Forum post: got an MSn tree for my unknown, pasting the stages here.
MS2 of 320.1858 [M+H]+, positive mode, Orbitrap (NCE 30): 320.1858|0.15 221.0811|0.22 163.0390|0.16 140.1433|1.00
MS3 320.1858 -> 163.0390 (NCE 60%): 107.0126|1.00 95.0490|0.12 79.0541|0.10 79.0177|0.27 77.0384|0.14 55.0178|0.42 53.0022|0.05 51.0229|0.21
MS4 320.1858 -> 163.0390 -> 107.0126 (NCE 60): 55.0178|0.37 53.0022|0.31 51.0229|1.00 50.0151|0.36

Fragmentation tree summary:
C18H26NO4+ -(C9H19NO)-> C9H7O3+ -(C3H4O)-> C6H3O2+
Identify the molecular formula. C18H25NO4
Propose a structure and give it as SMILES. CC1CCN(CC(C)OC(=O)c2ccc3c(c2)OCCO3)CC1
Common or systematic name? 1-(4-methylpiperidin-1-yl)propan-2-yl 2,3-dihydro-1,4-benzodioxine-6-carboxylate
